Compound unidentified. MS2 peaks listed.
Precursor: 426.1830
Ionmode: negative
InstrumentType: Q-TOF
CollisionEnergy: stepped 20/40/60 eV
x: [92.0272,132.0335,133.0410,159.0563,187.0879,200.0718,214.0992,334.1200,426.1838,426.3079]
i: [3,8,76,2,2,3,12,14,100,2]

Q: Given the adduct [M-H]-, what is the neutral mass? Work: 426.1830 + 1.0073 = 427.1903 Da.
Formula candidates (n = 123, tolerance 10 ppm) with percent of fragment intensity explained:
C19H25N9OS 0.0 ppm, 100%
C20H31Cl2N5O -0.7 ppm, 100%
C23H26FN3O4 -1.1 ppm, 100%
C26H25N3O3 +1.6 ppm, 100%
Equal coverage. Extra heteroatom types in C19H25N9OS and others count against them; C26H25N3O3 stands (+1.6 ppm, RDBE 16).
Fragments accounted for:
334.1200 C19H16N3O3-, loss of toluene (C7H8)
214.0992 C12H12N3O-, loss of C14H12O2
200.0718 C12H10NO2-, loss of C14H14N2O
133.0410 C7H5N2O-, loss of C19H19NO2
132.0335 C7H4N2O-, loss of C19H20NO2
Bond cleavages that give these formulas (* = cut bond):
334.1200 *Oc1cccc(C(=O)N2CCC(n3c(=O)[nH]c4ccccc43)CC2)c1
214.0992 *N1CCC(n2c(=O)[nH]c3ccccc32)CC1
200.0718 *Oc1cccc(C(=O)N2CCC(*)CC2)c1
133.0410 *n1c(=O)[nH]c2ccccc21
The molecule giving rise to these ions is c1c(OCc2ccccc2)cccc1C(=O)N1CCC(n2c(=O)[nH]c3ccccc32)CC1 (C26H25N3O3).
